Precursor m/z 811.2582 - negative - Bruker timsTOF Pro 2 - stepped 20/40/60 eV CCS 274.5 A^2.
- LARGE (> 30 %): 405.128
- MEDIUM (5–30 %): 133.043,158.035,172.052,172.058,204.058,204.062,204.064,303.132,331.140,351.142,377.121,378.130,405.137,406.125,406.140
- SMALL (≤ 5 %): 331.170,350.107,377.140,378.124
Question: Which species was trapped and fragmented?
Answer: [2M-H]-
Question: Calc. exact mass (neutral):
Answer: 406.1324
Question: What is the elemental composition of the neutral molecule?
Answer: C19H18N8OS
Question: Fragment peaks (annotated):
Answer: 204.062 C10H10N3S-
Question: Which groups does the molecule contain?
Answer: amide; thioether; benzene ring
Question: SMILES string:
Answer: Cc1ccc(-n2c(C)nnc2SCC(=O)Nc2ccc(-n3cnnn3)cc2)cc1
